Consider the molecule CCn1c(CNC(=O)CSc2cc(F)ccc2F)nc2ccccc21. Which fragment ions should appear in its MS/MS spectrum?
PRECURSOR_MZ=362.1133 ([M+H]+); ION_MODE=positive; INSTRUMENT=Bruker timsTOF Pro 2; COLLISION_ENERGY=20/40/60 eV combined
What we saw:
```text
    91.0543   60
    92.0496   43
    118.0654   92
    119.0615   74
    131.0607   139
    132.0685   88
    147.0922   41
    159.0924   1000
    174.1032   125
    176.1189   60
    186.0795   66
    362.1138   877
```
Ion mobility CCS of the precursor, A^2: 176.9
